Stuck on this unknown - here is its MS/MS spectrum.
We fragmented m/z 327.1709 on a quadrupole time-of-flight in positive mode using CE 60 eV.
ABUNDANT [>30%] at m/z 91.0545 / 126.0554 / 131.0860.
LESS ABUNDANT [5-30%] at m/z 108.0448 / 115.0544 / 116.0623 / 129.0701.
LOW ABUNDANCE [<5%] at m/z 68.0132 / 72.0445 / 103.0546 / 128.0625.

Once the [M+H]+ adduct is accounted for, M = 327.1709 - 1.0073 = 326.1636 Da.
Q: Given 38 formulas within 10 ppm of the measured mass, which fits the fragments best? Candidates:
C16H23FN2O4 -1.7 ppm, 100%
C19H22N2O3 +1.8 ppm, 100%
C13H23N6O2P +4.9 ppm, 100%
C12H19FN8O2 +6.5 ppm, 100%
C16H26N2O3S -8.6 ppm, 100%
Result: C19H22N2O3 (+1.8 ppm, RDBE 10). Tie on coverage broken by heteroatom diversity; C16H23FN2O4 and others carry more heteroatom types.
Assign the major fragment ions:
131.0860 C10H11+, loss of C9H12N2O3
129.0701 C10H9+, loss of C9H14N2O3
126.0554 C6H8NO2+, loss of C13H15NO
116.0623 C9H8+, loss of C10H15N2O3
115.0544 C9H7+, loss of C10H16N2O3
108.0448 C6H6NO+, loss of C13H17NO2
91.0545 C7H7+, loss of C12H16N2O3; benzyl/tropylium
Taken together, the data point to Cc1cc(O)cc(=O)n1CCC(=O)NC1c2ccccc2CC1C (C19H22N2O3).
